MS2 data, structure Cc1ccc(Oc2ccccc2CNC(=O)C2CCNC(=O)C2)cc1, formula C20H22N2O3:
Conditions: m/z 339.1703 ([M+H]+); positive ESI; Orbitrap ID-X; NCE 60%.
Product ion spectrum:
BIG PEAKS (above 30% of base peak) | 91.0541 [C7H7+] / 141.0698 [C11H9+] / 154.0776 [C12H10+] / 169.1012 [C13H13+] / 179.0856 [C14H11+] / 181.0649 [C13H9O+] / 182.0727 [C13H10O+]
MID-SIZE PEAKS (5-30%) | 55.0178 [C3H3O+] / 95.0490 [C6H7O+] / 98.0599 [C5H8NO+] / 126.0548 [C6H8NO2+] / 128.0618 / 129.0698 / 152.0621 [C12H8+] / 153.0698 [C12H9+] / 167.0856 [C13H11+] / 169.0652 [C12H9O+] / 178.0778 [C14H10+] / 195.0806 [C14H11O+] / 197.0961 [C14H13O+]
